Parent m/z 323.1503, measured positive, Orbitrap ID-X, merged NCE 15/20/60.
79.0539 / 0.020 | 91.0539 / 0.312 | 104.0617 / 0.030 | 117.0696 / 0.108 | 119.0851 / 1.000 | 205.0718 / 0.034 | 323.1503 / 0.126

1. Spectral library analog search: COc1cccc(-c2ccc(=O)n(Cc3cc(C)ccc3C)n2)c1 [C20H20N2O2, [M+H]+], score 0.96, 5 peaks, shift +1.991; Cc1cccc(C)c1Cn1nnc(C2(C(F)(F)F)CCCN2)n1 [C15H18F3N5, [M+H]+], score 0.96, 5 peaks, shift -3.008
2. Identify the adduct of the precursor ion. [M+H]+
3. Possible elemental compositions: C18H18N4O2 (+0.1 ppm), C12H23ClF4N2O (-1.5 ppm), C15H24F2O3S (+5.0 ppm); 22 CHNOPSFCl formulas within 5 ppm
4. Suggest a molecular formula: C18H18N4O2
5. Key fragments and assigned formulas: 205.0718 C9H9N4O2+, 119.0851 C9H11+, 117.0696 C9H9+, 91.0539 C7H7+
6. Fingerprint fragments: 91.0539 = benzyl/tropylium
7. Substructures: amide, benzene ring, pyridine
8. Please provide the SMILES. CCc1ccc(CNC(=O)Cc2nnc(-c3ccccn3)o2)cc1
9. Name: N-[(4-ETHYLPHENYL)METHYL]-2-[5-(PYRIDIN-2-YL)-1,3,4-OXADIAZOL-2-YL]ACETAMIDE
